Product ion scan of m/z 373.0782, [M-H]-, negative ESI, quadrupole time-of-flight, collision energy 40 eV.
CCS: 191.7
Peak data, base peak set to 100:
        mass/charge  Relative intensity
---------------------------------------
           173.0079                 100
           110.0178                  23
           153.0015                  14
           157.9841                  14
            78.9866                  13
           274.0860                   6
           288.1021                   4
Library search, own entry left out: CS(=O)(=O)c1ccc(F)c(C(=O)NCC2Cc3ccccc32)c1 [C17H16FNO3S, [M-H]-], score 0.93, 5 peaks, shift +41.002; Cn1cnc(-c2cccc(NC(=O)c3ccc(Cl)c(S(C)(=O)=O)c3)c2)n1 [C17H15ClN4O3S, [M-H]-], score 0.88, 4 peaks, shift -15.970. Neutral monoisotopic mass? 374.0849. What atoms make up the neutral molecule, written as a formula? C17H15FN4O3S. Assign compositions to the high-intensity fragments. 173.0079 C7H6FO2S-, 153.0015 C7H5O2S-, 78.9866 CH3O2S-. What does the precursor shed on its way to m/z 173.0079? C10H8N4O. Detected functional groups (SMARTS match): amide; sulfone; benzene ring; aryl fluoride. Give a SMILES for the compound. Cn1cnnc1-c1cccc(NC(=O)c2cc(S(C)(=O)=O)ccc2F)c1.
